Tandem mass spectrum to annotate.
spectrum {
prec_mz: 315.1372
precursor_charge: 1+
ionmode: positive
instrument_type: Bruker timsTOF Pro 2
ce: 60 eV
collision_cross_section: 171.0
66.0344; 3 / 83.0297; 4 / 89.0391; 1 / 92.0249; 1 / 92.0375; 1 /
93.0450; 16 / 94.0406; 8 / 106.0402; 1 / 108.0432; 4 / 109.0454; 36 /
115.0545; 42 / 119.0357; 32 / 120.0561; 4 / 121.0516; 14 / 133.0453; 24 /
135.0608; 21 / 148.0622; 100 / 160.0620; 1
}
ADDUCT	[M+H]+
NEUTRAL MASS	314.1291
PRECURSOR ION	C15H16FN6O+
FRAGMENTS	148.0622 C6H6N5+; 115.0545 C9H7+; 109.0454 C7H6F+
DIAGNOSTIC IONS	109.0454 = fluorobenzyl
FORMULA	C15H15FN6O
RDBE	11
GROUPS	amide, aniline nitrogen, benzene ring, pyrazole, pyrimidine, aryl fluoride
SMILES	NC(=O)C(CNc1ncnc2[nH]ncc12)Cc1ccc(F)cc1
